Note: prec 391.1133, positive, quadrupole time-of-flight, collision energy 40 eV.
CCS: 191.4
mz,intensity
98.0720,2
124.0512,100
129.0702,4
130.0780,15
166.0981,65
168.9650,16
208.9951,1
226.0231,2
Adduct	[M+H]+
Neutral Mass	390.1055
Formula	C18H23BrN4O
Smiles	Cc1cc(NC(=O)N2CC(Cc3ccccc3Br)C2)nn1C(C)C
Name	3-[(2-bromophenyl)methyl]-N-[5-methyl-1-(propan-2-yl)-1H-pyrazol-3-yl]azetidine-1-carboxamide
